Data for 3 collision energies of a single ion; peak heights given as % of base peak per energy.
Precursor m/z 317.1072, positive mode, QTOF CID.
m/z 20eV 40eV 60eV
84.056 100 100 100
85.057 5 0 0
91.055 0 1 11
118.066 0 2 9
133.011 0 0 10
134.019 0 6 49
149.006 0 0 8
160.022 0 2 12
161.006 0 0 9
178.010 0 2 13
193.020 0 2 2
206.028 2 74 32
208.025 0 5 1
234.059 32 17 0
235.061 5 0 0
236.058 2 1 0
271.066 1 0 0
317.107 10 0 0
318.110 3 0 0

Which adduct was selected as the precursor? [M+H]+
List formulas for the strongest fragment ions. 234.059 C12H12NO2S+; 206.028 C10H8NO2S+; 160.022 C9H6NS+; 134.019 C8H6S+; 84.056 C3H6N3+
Write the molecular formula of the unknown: C15H16N4O2S
Compound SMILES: CCOC(=O)c1cc2cc(NCc3nncn3C)ccc2s1
Any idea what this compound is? ethyl 5-{[(4-methyl-4H-1,2,4-triazol-3-yl)methyl]amino}-1-benzothiophene-2-carboxylate
